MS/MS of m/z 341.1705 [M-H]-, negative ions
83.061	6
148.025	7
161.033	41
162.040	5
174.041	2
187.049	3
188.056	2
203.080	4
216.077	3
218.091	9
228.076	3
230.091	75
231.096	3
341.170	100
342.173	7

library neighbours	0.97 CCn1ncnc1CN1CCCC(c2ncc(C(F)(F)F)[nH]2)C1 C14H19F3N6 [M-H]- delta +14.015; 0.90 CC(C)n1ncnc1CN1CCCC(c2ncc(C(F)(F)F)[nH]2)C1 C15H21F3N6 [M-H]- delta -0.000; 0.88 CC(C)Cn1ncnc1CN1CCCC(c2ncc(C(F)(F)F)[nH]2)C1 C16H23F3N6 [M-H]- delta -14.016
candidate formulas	C15H21F3N6 (-0.6 ppm), C10H27N6O5P (-0.8 ppm), C10H27FN8S2 (-1.9 ppm), C13H27FN2O7 (-7.2 ppm); 46 CHNOPSFCl formulas within 10 ppm
formula	C15H21F3N6
fragments	230.091 C10H11F3N3-; 218.091 C9H11F3N3-; 203.080 C9H10F3N2-; 161.033 C6H4F3N2-; 148.025 C5H3F3N2-
smiles	CCCn1ncnc1CN1CCCC(c2ncc(C(F)(F)F)[nH]2)C1
instrument	Bruker timsTOF Pro 2
collision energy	40 eV
ccs	184.6
